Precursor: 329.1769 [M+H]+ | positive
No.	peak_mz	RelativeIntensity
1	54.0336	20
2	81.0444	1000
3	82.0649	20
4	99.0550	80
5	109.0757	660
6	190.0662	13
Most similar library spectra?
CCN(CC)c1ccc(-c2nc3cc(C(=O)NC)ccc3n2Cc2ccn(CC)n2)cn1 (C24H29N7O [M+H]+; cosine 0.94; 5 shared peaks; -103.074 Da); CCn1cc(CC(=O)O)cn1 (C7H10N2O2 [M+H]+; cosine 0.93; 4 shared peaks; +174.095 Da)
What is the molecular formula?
C18H21FN4O
Formula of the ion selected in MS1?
C18H22FN4O+
Major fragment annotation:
109.0757 C6H9N2+; 81.0444 C4H5N2+
Molecular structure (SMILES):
CCn1nccc1CN1CCC(c2noc3cc(F)ccc23)CC1
Which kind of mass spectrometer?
Orbitrap ID-X
CE:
NCE 60
